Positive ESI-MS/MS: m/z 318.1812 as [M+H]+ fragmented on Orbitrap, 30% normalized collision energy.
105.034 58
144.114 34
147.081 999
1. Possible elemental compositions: C17H23N3O3 (-0.1 ppm), C14H24FN3O4 (-3.7 ppm), C10H20FN9O2 (+4.8 ppm); 13 CHNOPSFCl formulas within 5 ppm
2. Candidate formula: C17H23N3O3
3. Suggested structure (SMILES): NC(=O)CN1CCN(C(=O)C2(c3ccccc3)CCCO2)CC1
